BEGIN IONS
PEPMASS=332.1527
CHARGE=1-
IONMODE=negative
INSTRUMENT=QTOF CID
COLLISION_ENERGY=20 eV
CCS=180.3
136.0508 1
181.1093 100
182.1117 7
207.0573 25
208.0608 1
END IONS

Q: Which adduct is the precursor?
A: [M-H]-
Q: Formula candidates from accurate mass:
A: C16H20FN5O2 (-0.4 ppm), C13H26F3NO3S (+4.3 ppm), C19H27NS2 (+4.5 ppm); 34 CHNOPSFCl formulas within 10 ppm
Q: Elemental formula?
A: C16H20FN5O2
Q: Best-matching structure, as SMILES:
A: Cc1nn(C)c(C)c1NC(=O)CNC(=O)NCc1ccc(F)cc1
